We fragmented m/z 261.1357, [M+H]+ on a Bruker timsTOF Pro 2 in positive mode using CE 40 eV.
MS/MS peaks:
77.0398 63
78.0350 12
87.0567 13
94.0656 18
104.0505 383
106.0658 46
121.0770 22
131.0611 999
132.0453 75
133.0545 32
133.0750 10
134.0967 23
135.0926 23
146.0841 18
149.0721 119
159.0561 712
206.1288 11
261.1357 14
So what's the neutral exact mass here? 260.1273. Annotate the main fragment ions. 159.0561 C9H7N2O+; 131.0611 C8H7N2+. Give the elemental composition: C13H16N4O2. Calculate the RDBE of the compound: 8. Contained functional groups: amide, pyridine, imidazole. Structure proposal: Cc1c(C(=O)N(C)CCC(N)=O)ccc2cncn12.
